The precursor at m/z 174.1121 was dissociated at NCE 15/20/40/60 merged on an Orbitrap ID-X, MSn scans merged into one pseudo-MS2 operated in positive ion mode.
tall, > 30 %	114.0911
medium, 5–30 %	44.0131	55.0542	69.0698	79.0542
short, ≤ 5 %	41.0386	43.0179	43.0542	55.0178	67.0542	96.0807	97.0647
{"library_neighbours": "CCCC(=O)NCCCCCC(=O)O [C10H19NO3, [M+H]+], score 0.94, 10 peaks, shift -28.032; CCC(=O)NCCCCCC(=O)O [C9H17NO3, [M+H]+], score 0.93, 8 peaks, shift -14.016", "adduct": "[M+H]+", "neutral_mass": "173.1052", "candidate_formulas": "C8H15NO3 (-2.1 ppm)", "formula": "C8H15NO3", "fragments": "114.0911 C6H12NO+; 79.0542 C6H7+; 69.0698 C5H9+; 55.0542 C4H7+; 44.0131 CH2NO+", "class": "Lipids and lipid-like molecules > Fatty Acyls > Fatty acids and conjugates", "smiles": "CC(=O)NCCCCCC(=O)O", "name": "6-Acetamidohexanoic acid"}
